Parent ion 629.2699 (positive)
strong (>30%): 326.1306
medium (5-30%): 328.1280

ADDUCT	[2M+Na]+
NEUTRAL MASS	303.1405
FORMULA	C16H21N3OS
INSTRUMENT	Bruker timsTOF Pro 2
COLLISION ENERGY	40 eV
CCS	253.5
